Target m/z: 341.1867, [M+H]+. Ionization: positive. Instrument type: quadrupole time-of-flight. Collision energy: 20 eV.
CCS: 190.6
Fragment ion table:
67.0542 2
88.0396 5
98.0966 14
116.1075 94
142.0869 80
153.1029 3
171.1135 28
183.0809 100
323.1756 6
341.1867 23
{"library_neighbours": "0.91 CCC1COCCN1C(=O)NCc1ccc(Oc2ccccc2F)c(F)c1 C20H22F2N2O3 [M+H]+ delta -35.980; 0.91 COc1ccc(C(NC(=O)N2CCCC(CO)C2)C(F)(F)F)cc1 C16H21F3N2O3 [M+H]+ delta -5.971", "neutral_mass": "340.1787", "candidate_formulas": "C20H24N2O3 (+2.1 ppm), C19H29ClO3 (-3.2 ppm), C18H21FN6 (-5.1 ppm), C16H30ClFO4 (-6.6 ppm); 41 CHNOPSFCl formulas within 10 ppm", "formula": "C20H24N2O3", "precursor_ion": "C20H25N2O3+", "fragments": "183.0809 C13H11O+, 142.0869 C7H12NO2+, 116.1075 C6H14NO+", "rdbe": "10", "smiles": "CN(CC1CC(O)C1)C(=O)NCc1ccc(Oc2ccccc2)cc1"}
